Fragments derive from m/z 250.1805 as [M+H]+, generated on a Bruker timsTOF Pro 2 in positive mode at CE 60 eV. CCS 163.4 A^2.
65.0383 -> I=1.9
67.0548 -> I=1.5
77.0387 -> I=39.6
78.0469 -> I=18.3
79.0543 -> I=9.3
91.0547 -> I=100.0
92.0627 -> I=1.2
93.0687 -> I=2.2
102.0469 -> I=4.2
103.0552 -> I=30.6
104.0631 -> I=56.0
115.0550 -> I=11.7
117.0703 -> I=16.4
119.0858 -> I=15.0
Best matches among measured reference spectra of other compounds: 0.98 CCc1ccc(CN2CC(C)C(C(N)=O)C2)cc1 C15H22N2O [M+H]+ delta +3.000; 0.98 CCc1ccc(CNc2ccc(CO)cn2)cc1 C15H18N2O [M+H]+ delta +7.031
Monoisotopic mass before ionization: 249.1729
Candidate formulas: C8H23N7S (-1.4 ppm), C15H23NO2 (+1.4 ppm), C12H24FNO3 (-3.2 ppm); 5 CHNOPSFCl formulas within 10 ppm
So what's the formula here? C15H23NO2
Anything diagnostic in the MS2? 91.0547 = benzyl/tropylium; 77.0387 = phenyl
Identify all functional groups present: alcohol, secondary amine, benzene ring
Identify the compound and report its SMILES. CCc1ccc(CNCC2(O)CCOC2C)cc1
